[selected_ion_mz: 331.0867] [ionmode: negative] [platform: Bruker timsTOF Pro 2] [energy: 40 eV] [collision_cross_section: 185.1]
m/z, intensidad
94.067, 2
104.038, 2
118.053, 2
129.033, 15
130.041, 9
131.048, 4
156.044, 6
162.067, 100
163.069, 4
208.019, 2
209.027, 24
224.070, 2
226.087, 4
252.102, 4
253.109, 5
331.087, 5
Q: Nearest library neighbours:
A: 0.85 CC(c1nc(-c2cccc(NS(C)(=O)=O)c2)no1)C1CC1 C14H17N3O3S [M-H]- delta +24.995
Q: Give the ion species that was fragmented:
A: [M-H]-
Q: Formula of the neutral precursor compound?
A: C15H16N4O3S
Q: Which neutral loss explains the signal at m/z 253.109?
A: CH2O2S
Q: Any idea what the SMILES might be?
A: CS(=O)(=O)Nc1cccc(-c2noc(C3(C#N)CCCC3)n2)c1
